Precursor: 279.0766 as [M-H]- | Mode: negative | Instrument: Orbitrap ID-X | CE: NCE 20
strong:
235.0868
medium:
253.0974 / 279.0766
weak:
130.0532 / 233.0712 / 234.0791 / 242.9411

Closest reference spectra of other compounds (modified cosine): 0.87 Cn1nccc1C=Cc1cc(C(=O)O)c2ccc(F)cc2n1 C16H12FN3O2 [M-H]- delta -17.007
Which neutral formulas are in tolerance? C10H13N6O2P (+0.4 ppm), C9H9FN8O2 (+2.2 ppm), C16H12N2O3 (-3.3 ppm), C8H14ClFN6O2 (-4.3 ppm); 17 CHNOPSFCl formulas within 5 ppm
Formula: C16H12N2O3
Formula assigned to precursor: C16H11N2O3-
Fragment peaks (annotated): 235.0868 C15H11N2O-; 234.0791 C15H10N2O-
Please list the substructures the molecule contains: carboxylic acid, benzene ring
Give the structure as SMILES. Cc1ccc(-c2noc(-c3ccc(C(=O)O)cc3)n2)cc1
